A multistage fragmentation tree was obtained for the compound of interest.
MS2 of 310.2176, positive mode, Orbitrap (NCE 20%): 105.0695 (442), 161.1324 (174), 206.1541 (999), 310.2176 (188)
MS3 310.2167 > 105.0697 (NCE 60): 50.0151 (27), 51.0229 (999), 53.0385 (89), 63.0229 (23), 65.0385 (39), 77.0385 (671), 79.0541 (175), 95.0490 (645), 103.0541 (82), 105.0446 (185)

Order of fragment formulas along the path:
C21H28NO+ -(C13H19NO)-> C8H9+
Q: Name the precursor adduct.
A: [M+H]+
Q: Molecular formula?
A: C21H27NO
Q: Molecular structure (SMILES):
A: CC(C(=O)NC(C)c1ccccc1)c1ccc(CC(C)C)cc1
